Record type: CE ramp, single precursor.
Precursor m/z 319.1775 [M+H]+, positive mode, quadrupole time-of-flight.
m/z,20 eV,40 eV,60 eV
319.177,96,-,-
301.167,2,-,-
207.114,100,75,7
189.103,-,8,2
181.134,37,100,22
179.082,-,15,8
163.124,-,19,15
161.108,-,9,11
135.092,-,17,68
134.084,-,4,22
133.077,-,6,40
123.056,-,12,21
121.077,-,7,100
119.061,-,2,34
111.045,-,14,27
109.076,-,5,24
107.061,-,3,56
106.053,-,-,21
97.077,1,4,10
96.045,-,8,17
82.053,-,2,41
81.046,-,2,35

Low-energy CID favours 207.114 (C11H15N2O2+), whereas high-energy CID favours 121.077 (C7H9N2+).
Question: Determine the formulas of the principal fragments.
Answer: 207.114 C11H15N2O2+, 181.134 C10H17N2O+, 179.082 C9H11N2O2+, 163.124 C10H15N2+, 161.108 C10H13N2+, 135.092 C8H11N2+, 134.084 C8H10N2+, 133.077 C8H9N2+
Question: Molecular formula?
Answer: C16H22N4O3
Question: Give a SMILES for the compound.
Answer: CCn1ccnc1C1OCCCC1C(=O)NCc1ncoc1C
